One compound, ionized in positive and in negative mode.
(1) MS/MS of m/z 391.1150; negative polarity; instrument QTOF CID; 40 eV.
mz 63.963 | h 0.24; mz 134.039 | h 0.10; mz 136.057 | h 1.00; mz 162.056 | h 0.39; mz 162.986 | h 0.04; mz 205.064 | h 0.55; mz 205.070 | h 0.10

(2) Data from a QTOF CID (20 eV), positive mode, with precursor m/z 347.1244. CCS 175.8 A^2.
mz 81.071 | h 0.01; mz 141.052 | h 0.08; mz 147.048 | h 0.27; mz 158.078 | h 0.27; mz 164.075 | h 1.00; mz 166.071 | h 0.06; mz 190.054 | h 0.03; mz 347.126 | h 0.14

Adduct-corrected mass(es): 346.1168 from 391.1150 as [M+HCOO]-; 346.1171 from 347.1244 as [M+H]+.
Determine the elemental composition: C15H20F2N2O3S. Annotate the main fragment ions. from the [M+H]+ precursor, 164.075 C6H14NO2S+; 158.078 C8H10F2N+; 147.048 C6H11O2S+; 141.052 C8H7F2+. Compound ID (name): 3-[2-(2,6-difluorophenyl)ethyl]-1-[(1,1-dioxo-1lambda6-thian-4-yl)methyl]urea. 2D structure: O=C(NCCc1c(F)cccc1F)NCC1CCS(=O)(=O)CC1.
